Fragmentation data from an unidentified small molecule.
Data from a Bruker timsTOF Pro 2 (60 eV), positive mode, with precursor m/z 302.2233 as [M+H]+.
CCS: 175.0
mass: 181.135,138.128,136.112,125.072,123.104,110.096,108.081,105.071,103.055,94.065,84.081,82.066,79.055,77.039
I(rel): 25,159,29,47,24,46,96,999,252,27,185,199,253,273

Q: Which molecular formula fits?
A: C18H27N3O
Q: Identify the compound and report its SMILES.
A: N(C(=O)NC1CCN(CC(=C)C)CC1)C(C)c1ccccc1
